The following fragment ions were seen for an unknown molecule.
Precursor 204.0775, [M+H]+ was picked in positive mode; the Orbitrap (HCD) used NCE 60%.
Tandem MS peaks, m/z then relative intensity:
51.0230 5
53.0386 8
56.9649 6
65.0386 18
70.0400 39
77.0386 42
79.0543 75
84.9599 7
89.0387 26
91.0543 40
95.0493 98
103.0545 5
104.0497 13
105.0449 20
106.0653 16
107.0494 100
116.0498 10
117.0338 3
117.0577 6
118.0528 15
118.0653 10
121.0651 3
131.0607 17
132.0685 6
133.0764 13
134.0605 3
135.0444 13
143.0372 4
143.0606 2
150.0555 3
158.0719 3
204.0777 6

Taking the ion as [M+H]+, the neutral mass is 204.0775 - 1.0073 = 203.0702 Da.
4 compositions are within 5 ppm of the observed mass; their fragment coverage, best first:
C10H9N3O2 +3.7 ppm, 98%
C7H10FN3O3 -1.9 ppm, 74%
C8H14NO3P -4.5 ppm, 64%
C5H12F3N3S -0.9 ppm, 30%
C10H9N3O2 accounts for m/z 143.0606 as C9H7N2+, something the runner-up C7H10FN3O3 cannot do.
C10H9N3O2 explains the most fragment signal, so it is taken as the formula (+3.7 ppm, 8 rings plus double bonds).
Peak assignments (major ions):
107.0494 C7H7O+, loss of C3H3N3O
95.0493 C6H7O+, loss of C4H3N3O
91.0543 C7H7+, loss of C3H3N3O2
79.0543 C6H7+, loss of C4H3N3O2
77.0386 C6H5+, loss of C4H5N3O2; phenyl
Output: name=3-methyl-4-(1H-1,2,4-triazol-1-yl)benzoic acid; formula=C10H9N3O2; smiles=Cc1cc(C(=O)O)ccc1-n1cncn1
